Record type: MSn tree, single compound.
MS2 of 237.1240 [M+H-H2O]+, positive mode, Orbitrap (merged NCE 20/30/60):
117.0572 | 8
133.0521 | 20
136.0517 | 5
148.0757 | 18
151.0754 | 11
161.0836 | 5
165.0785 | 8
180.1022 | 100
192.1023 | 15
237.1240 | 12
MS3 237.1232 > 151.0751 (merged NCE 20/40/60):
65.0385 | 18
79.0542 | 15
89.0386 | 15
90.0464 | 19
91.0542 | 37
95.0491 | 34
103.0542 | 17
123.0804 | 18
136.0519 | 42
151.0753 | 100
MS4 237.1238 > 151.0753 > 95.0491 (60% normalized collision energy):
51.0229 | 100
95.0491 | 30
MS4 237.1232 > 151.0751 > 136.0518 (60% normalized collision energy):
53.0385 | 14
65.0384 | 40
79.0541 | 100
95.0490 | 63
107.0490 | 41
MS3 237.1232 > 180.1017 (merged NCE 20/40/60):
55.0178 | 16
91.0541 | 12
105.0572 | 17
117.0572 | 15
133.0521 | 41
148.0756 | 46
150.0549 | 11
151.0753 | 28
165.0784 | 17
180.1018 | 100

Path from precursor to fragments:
C12H17N2O3+ -(C3H6N2O)-> C9H11O2+ -(C3H4O)-> C6H7O+
C12H17N2O3+ -(C3H6N2O)-> C9H11O2+ -(CH3)-> C8H8O2+
C12H17N2O3+ -(C2H3NO)-> C10H14NO2+
Formula: C12H18N2O4
Smiles: COc1ccc(OC)c(C(O)CNC(=O)CN)c1
Name: midodrine
